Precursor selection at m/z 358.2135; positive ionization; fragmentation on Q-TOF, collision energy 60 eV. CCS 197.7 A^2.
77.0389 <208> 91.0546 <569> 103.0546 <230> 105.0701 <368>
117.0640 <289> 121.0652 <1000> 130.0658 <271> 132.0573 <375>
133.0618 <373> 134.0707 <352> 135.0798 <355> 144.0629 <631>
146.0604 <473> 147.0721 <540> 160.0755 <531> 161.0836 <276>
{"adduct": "[M+H]+", "neutral_mass": "357.2052", "formula": "C20H27N3O3", "fragments": "160.0755 C10H10NO+, 121.0652 C8H9O+, 91.0546 C7H7+", "smiles": "COc1cccc(C2CN(Cc3noc(C4CCCCC4)n3)CCO2)c1"}
